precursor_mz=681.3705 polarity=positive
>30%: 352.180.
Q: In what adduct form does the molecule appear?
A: [2M+Na]+
Q: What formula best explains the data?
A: C19H24FN3O
Q: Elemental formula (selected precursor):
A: C38H48F2N6NaO2+
Q: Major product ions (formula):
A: 352.180 C19H24FN3NaO+
Q: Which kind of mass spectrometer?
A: Bruker timsTOF Pro 2
Q: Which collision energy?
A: 20 eV
Q: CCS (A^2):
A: 248.0
